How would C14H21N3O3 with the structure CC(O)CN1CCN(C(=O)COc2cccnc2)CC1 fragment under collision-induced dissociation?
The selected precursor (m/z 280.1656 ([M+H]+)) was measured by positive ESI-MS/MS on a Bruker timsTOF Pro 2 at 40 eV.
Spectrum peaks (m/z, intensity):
Peak m/z | Int.
:--- | :---
70.0648 | 298
83.0602 | 260
84.0680 | 521
86.0600 | 314
96.0442 | 228
97.0762 | 999
99.0919 | 410
100.0761 | 485
108.0454 | 253
114.0920 | 226
125.1069 | 364
139.0873 | 568
